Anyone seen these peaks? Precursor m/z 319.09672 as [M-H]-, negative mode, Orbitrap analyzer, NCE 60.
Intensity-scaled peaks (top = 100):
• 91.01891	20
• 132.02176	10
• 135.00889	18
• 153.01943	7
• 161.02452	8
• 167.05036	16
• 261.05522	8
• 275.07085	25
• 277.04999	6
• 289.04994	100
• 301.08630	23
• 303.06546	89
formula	C20H16O4
class	Isoflavonoids / Pyranoisoflavonoids
smiles	CC1(C)C=Cc2cc(-c3coc4cc(O)ccc4c3=O)ccc2O1
name	Corylin
main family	Fabaceae
